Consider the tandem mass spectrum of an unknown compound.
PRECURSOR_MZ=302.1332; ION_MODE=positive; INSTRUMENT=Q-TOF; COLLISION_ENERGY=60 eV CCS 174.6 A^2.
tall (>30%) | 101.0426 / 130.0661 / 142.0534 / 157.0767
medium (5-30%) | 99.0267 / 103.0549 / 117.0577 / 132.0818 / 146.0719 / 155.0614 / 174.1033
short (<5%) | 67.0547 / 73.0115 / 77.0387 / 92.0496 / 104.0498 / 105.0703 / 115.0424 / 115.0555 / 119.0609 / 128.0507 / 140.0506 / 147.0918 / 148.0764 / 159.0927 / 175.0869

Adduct [M+H]+ -> M = 302.1332 - 1.0073 = 301.1259 Da
Formula: C16H19N3OS, +3.5 ppm, RDBE 9 (one of 31 candidates at 10 ppm).
Identify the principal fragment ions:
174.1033 C10H12N3+, loss of C6H8OS
146.0719 C8H8N3+, loss of C8H12OS
132.0818 C9H10N+, loss of C7H10N2OS
130.0661 C9H8N+, loss of C7H12N2OS
119.0609 C7H7N2+, loss of C9H13NOS
117.0577 C8H7N+, loss of C8H13N2OS
103.0549 C8H7+, loss of C8H13N3OS
101.0426 C5H9S+, loss of C11H11N3O
99.0267 C5H7S+, loss of C11H13N3O
These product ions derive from c12c(ccnc1-c1noc(C3CCCSC3)n1)CCCC2, molecular formula C16H19N3OS.
